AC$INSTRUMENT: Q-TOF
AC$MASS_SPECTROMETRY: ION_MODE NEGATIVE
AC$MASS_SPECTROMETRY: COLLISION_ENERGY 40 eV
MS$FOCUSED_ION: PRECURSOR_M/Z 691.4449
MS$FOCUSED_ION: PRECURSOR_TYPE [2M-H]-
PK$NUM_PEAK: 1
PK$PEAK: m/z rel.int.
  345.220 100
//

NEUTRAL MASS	346.2256
FORMULA	C20H30N2O3
